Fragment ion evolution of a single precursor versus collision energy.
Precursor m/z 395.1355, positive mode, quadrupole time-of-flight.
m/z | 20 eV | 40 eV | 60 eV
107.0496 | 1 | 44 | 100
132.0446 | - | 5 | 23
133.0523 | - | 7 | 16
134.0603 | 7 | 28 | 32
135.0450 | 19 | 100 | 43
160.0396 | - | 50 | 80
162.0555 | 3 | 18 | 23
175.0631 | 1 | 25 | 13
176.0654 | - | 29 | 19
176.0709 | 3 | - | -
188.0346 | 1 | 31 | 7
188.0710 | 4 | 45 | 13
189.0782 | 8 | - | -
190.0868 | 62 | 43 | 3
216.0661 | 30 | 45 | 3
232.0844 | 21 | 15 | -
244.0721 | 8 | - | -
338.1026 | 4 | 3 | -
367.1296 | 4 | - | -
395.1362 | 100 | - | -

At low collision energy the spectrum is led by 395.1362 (C20H19N4O5+); at high energy, 107.0496 (C7H7O+) takes over.
Adduct	[M+H]+
Fragments	162.0555 C9H8NO2+; 160.0396 C9H6NO2+; 135.0450 C8H7O2+; 134.0603 C8H8NO+; 132.0446 C8H6NO+; 107.0496 C7H7O+
Formula	C20H18N4O5
Smiles	Cc1c(C(=O)NCc2ccc(C(=O)O)cc2)nnn1-c1ccc2c(c1)OCCO2
